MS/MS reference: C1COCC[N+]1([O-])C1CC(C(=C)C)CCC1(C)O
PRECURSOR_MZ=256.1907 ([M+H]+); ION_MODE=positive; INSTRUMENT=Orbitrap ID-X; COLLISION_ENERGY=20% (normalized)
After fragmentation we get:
104.0701; 999 "C4H10NO2+" / 256.1905; 814 "C14H26NO3+" / 95.0850; 66 "C7H11+" / 135.1164; 52 "C10H15+" / 107.0850; 46 "C8H11+" / 58.0647; 30 "C3H8N+" / 153.1268; 26 "C10H17O+" / 86.0595; 25 "C4H8NO+" / 56.0491; 25 "C3H6N+" / 93.0694; 21 "C7H9+"
